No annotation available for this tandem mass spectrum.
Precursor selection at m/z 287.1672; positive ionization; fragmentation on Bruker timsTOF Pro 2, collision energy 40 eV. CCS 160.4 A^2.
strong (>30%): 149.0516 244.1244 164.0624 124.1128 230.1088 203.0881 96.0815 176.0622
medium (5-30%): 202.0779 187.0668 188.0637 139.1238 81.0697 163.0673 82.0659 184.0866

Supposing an [M+H]+ ion, M works out to 287.1672 - 1.0073 = 286.1599 Da.
A 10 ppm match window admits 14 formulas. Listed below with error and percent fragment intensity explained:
C16H19FN4 +1.9 ppm, 93%
C13H20F2N4O -2.1 ppm, 40%
C8H23FN6O2S +4.2 ppm, 39%
C15H24ClFN2 -4.5 ppm, 59%
C11H22N6OS +8.2 ppm, 57%
The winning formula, C16H19FN4, shows a +1.9 ppm deviation and RDBE 9.
Which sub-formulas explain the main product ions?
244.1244 C14H15FN3+, loss of C2H5N
230.1088 C13H13FN3+, loss of C3H7N
176.0622 C9H7FN3+, loss of C7H13N
164.0624 C8H7FN3+, loss of C8H13N
149.0516 C8H6FN2+, loss of C8H14N2
124.1128 C8H14N+, loss of C8H6FN3
96.0815 C6H10N+, loss of C10H10FN3
Fragments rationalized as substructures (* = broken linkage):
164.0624 *N(*)c1ncnc2cccc(F)c12
149.0516 *c1ncnc2cccc(F)c12
124.1128 *C1CCC(*)CN(C)CC1
The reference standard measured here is rac-5-fluoro-4-[(1R,6S)-3-methyl-3,9-diazabicyclo[4.2.1]nonan-9-yl]quinazoline, C16H19FN4, CN1CCC2CCC(C1)N2c1ncnc2cccc(F)c12.
